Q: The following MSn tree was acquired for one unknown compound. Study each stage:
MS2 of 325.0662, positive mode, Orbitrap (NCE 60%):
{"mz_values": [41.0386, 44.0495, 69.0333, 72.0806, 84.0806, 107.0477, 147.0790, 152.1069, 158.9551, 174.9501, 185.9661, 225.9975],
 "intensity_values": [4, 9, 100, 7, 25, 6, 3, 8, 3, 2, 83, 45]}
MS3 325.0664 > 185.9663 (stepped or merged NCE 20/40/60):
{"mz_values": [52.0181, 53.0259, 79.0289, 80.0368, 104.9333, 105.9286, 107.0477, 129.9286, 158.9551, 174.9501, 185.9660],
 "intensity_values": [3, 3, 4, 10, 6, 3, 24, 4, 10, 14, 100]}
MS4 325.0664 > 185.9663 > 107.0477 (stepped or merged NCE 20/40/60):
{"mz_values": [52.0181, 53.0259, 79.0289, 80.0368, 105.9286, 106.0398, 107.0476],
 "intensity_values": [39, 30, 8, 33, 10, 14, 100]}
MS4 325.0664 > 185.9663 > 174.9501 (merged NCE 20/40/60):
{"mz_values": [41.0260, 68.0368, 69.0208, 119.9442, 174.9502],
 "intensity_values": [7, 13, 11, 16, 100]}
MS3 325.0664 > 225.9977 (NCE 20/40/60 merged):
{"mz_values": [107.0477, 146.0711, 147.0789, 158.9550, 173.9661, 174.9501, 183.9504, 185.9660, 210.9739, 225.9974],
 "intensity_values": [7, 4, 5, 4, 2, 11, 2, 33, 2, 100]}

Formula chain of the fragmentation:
C13H18BrN4O+ -(C8H13NO)-> C5H5BrN3+ -(Br)-> C5H5N3+
C13H18BrN4O+ -(C5H9NO)-> C8H9BrN3+
1. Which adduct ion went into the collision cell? [M+H]+
2. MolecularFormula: C13H17BrN4O
3. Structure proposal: CN(CC1CN(c2ncc(Br)cn2)C1)C(=O)C1CC1
